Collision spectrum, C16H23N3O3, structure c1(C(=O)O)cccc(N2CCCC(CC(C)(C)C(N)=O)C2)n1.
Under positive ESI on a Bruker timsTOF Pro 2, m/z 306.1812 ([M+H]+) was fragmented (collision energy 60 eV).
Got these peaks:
105.046 100 [C6H5N2+]; 171.092 82 [C11H11N2+]; 81.070 68 [C6H9+]; 159.094 58 [C10H11N2+]; 83.049 55 [C5H7O+]; 132.075 53; 173.108 47 [C11H13N2+]
